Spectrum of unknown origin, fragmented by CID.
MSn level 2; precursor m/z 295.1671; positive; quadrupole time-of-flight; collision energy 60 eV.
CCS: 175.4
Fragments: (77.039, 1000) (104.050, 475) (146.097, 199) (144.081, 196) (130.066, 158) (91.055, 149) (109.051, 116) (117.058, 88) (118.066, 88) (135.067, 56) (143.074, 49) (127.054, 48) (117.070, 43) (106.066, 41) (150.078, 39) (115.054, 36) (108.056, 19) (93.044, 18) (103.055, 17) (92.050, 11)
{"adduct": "[M+H]+", "formula": "C16H18N6", "name": "N-{5-methyl-[1,2,4]triazolo[1,5-a]pyrimidin-7-yl}-1-phenylpyrrolidin-3-amine", "smiles": "Cc1cc(NC2CCN(c3ccccc3)C2)n2ncnc2n1"}
